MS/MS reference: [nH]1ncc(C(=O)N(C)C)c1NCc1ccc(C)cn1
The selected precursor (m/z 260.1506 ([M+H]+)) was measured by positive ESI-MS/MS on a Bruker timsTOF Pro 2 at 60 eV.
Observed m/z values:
Mz 77.039 Int 1.00, Mz 106.065 Int 0.57, Mz 79.055 Int 0.45, Mz 92.050 Int 0.33, Mz 117.057 Int 0.26, Mz 94.066 Int 0.22, Mz 121.077 Int 0.15, Mz 119.061 Int 0.12, Mz 157.076 Int 0.10, Mz 143.061 Int 0.09, Mz 131.073 Int 0.08
Ion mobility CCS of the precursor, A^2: 159.1
